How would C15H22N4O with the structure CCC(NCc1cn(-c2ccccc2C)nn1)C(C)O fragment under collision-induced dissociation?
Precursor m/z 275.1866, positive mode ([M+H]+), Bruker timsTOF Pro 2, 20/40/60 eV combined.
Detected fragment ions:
# Medium (5-30%)
77.039 [C6H5+] / 79.054 [C6H7+] / 80.049 [C5H6N+] / 81.057 [C5H7N+] / 82.040 [C3H4N3+] / 91.054 [C7H7+] / 93.057 / 94.064 / 96.081 [C6H10N+] / 106.065 / 107.073 / 108.081 / 115.054 / 120.081 / 143.073 / 146.084
# Strong (above 30% of base peak)
144.081 / 189.114 [C10H13N4+] / 275.187 [C15H23N4O+]
